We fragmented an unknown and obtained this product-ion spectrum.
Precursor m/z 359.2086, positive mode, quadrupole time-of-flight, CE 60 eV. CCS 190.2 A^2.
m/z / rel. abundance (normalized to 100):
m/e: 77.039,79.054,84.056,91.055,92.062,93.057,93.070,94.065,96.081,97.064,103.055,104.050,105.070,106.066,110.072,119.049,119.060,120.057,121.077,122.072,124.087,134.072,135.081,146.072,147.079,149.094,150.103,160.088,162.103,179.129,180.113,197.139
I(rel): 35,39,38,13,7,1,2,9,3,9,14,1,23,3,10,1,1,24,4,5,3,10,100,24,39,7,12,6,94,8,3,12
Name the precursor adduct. [M+H]+
Q: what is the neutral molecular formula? C19H26N4O3
Suggested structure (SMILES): COc1cc(CC(=O)NCC2CC(c3nncn3C)CC2O)ccc1C
